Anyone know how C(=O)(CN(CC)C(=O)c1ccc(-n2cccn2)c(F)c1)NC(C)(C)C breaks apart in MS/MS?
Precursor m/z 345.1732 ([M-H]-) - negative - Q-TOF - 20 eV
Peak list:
217.0661 (26%)
246.1050 (100%) (C13H13FN3O-)
246.1132 (13%)
345.1733 (6%) (C18H22FN4O2-)
Ion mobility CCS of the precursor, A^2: 186.3
